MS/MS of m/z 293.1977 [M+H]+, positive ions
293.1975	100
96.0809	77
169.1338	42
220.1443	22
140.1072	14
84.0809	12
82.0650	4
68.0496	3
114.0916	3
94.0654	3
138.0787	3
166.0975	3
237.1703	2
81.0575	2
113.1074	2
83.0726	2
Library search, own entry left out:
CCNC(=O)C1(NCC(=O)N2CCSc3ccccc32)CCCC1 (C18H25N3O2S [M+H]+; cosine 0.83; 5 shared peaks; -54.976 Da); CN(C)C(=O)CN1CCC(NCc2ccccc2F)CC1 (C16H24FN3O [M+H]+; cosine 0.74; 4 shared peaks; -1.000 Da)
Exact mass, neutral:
292.1899
Proposed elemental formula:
C15H24N4O2
Diagnostic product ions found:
84.0809 = tetrahydropyridinium (piperidine type)
Proposed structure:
CCC(=O)NC1CCCN(Cc2nc(O)cc(CC)n2)C1
MS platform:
Bruker timsTOF Pro 2
Collision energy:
stepped 20/40/60 eV
Collision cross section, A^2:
169.9
